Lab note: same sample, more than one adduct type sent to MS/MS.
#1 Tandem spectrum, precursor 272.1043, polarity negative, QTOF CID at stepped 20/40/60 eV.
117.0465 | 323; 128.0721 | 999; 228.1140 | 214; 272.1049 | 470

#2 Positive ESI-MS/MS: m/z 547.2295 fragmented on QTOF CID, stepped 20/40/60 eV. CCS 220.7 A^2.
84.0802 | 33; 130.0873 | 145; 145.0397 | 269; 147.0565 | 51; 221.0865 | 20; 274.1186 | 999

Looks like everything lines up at 273.1116 from 272.1043 as [M-H]-; 273.1111 from 547.2295 as [2M+H]+ neutral.
1. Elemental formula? C14H15N3O3
2. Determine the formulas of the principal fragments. from the [2M+H]+ precursor, 274.1186 C14H16N3O3+, 147.0565 C8H7N2O+, 145.0397 C8H5N2O+, 130.0873 C6H12NO2+, 84.0802 C5H10N+
3. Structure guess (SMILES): C1CCN(C(=O)c2c[nH]c3ncccc23)CC1C(=O)O
